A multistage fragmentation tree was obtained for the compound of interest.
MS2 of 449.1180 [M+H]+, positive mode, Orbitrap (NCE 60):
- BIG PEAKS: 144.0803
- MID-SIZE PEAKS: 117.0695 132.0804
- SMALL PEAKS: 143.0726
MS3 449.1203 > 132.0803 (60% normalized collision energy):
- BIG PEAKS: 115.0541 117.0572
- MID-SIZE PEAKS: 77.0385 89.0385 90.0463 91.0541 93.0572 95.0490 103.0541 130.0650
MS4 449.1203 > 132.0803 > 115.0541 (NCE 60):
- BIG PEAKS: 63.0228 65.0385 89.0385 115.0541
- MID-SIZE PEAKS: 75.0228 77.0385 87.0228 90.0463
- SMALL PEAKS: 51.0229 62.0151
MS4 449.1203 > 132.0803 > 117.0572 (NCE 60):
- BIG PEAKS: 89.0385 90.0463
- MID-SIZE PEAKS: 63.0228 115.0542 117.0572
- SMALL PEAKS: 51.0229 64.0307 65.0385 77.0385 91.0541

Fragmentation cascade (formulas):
C21H25N2O5S2+ -(C12H15NO5S2)-> C9H10N+ -(H3N)-> C9H7+
C21H25N2O5S2+ -(C12H15NO5S2)-> C9H10N+ -(CH3)-> C8H7N+
formula: C21H24N2O5S2
smiles: COc1ccc(S(=O)(=O)C2CS(=O)(=O)CC2NCCc2c[nH]c3ccccc23)cc1
